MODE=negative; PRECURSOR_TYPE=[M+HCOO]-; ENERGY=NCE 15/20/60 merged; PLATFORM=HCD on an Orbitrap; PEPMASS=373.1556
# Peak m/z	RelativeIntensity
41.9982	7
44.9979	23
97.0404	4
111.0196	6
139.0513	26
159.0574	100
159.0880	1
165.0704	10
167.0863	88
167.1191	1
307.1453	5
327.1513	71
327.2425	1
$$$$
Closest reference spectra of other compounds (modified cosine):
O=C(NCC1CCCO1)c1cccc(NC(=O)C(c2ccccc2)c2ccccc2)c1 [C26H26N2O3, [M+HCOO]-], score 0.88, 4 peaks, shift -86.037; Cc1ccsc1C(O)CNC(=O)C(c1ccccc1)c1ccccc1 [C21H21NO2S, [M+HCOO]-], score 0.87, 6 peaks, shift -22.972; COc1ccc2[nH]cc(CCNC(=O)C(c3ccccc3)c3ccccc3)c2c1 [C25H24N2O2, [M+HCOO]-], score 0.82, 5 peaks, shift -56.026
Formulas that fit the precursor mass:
C14H30ClO4P (+1.1 ppm), C19H21FN2O2 (-4.0 ppm), C13H29ClN2O3S (-4.1 ppm); 22 CHNOPSFCl formulas within 5 ppm
Molecular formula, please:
C19H21FN2O2
Propose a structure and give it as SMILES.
c1(C(C(=O)NC(C)C(=O)NCCF)c2ccccc2)ccccc1
